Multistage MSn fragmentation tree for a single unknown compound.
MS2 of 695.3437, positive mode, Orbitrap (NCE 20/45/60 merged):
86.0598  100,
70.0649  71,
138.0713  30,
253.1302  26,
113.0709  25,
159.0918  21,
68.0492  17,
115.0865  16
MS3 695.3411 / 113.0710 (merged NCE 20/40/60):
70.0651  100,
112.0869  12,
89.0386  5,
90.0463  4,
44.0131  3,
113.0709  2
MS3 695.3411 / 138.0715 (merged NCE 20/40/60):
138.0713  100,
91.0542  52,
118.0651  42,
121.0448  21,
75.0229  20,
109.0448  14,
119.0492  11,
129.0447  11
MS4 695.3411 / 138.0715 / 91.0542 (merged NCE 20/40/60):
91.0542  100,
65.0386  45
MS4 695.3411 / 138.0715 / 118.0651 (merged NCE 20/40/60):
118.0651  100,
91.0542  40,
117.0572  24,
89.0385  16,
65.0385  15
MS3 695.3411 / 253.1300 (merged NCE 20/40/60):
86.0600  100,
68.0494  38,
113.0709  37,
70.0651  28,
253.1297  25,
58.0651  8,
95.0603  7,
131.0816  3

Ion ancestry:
C33H44FN10O6+, minus C28H35FN8O5 gives C5H9N2O+
C33H44FN10O6+, minus C25H35N9O6 gives C8H9FN+, minus CH2FN gives C7H7+
C33H44FN10O6+, minus C25H35N9O6 gives C8H9FN+, minus FH gives C8H8N+
C33H44FN10O6+, minus C22H27FN6O3 gives C11H17N4O3+
{"adduct": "[M+H]+", "formula": "C33H43FN10O6", "name": "Nemifitide", "smiles": "NC(=O)C(Cc1c[nH]c2ccccc12)NC(=O)CNC(=O)C(CCCN=C(N)N)NC(=O)C1CC(O)CN1C(=O)C(N)Cc1ccc(F)cc1"}
